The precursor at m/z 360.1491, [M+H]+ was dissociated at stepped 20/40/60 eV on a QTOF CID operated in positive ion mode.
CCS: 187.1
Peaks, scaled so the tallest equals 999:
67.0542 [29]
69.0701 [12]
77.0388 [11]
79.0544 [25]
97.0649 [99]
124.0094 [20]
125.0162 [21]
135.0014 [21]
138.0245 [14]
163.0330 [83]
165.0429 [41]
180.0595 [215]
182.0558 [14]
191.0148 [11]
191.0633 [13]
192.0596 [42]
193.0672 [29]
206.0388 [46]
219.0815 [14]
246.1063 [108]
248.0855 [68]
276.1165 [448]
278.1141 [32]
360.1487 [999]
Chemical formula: C17H21N5O2S
Propose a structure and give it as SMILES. CCc1nc(NC(c2nc(C)no2)C2CCOCC2)c2ccsc2n1
Identified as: 2-ethyl-N-[(3-methyl-1,2,4-oxadiazol-5-yl)(oxan-4-yl)methyl]thieno[2,3-d]pyrimidin-4-amine
